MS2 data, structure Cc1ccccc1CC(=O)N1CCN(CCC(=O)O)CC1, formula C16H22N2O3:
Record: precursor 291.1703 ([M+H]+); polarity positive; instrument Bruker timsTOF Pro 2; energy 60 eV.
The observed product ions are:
70.0655  12% [C4H8N+]
77.0390  29% [C6H5+]
79.0547  28% [C6H7+]
84.0689  6% [C4H8N2+]
97.0764  2% [C5H9N2+]
99.0919  26% [C5H11N2+]
103.0544  20% [C8H7+]
105.0705  100% [C8H9+]
CCS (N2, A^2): 168.7
